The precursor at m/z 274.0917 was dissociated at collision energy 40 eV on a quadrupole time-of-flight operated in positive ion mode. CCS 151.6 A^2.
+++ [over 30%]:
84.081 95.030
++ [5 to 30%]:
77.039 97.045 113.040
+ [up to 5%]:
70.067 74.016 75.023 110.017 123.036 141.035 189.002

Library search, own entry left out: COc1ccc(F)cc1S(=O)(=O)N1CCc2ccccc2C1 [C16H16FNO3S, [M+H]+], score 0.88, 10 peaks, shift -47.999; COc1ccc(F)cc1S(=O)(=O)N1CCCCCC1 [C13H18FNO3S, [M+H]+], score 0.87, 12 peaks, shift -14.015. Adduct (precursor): [M+H]+. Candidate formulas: C12H16FNO3S (+3.4 ppm), C7H17ClFN5OS (+6.5 ppm), C13H9F2N5 (+6.7 ppm); 26 CHNOPSFCl formulas within 10 ppm. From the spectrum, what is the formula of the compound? C12H16FNO3S. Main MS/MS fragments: 97.045 C6H6F+, 95.030 C6H4F+, 84.081 C5H10N+. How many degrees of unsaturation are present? 5. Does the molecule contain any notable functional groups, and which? methoxy, sulfonamide, benzene ring, piperidine, aryl fluoride. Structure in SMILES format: COc1ccc(F)cc1S(=O)(=O)N1CCCCC1.
